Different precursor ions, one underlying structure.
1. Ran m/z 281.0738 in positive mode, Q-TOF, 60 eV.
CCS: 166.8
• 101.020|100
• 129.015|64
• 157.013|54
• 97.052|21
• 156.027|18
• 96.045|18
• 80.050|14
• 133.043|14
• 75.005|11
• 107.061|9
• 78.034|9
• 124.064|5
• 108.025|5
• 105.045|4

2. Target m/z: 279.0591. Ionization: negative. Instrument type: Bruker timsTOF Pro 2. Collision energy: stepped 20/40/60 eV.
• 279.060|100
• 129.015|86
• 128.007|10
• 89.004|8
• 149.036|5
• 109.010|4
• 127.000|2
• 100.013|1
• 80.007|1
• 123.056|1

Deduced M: 280.0665 from 281.0738 as [M+H]+, 280.0664 from 279.0591 as [M-H]-.
What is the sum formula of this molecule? C13H10F2N2O3
Which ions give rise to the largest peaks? from the [M+H]+ precursor, 156.027 C7H4F2NO+, 129.015 C6H3F2O+, 107.061 C6H7N2+, 101.020 C5H3F2+, 78.034 C5H4N+
Identify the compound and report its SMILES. Cc1cc(NC(=O)c2cc(F)c(O)c(F)c2)c[nH]c1=O
